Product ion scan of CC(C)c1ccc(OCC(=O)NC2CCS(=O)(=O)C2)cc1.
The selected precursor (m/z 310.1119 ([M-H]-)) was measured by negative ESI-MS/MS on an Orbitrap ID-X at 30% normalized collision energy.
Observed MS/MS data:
BEGIN PEAKS
310.1111  4
192.1019  100
188.1434  5
135.0807  10
134.0967  29
78.9852  27
63.9618  17
END PEAKS
